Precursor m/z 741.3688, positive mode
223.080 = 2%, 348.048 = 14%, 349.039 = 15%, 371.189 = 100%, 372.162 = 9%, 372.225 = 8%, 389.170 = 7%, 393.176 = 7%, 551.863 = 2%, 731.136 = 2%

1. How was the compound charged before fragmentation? [2M+H]+
2. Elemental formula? C20H23FN4O2
3. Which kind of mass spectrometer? Bruker timsTOF Pro 2
4. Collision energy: stepped 20/40/60 eV
5. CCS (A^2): 265.1
